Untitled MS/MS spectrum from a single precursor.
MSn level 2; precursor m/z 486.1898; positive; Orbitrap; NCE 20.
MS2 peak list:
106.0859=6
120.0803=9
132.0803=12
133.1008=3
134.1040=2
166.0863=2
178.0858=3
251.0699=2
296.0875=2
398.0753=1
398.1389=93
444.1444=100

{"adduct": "[M+H]+", "formula": "C29H27NO6", "smiles": "CC(C)OC(=O)C(Cc1ccccc1)NC(=O)COc1ccc2c(-c3ccccc3)cc(=O)oc2c1", "name": "EiM07-30168"}
